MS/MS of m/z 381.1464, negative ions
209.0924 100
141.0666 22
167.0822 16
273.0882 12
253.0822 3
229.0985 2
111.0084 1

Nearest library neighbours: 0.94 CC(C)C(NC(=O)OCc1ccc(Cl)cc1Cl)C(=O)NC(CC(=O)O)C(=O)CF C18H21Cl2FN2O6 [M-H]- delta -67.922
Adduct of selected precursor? [M-H]-
MONOISOTOPIC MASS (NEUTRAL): 382.1540
Give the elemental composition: C18H23FN2O6
Functional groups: carboxylic acid, amide, ketone, carbamate, benzene ring
Structural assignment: CC(C)C(NC(=O)OCc1ccccc1)C(=O)NC(CC(=O)O)C(=O)CF
Instrument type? Orbitrap ID-X
Which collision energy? 20% (normalized)
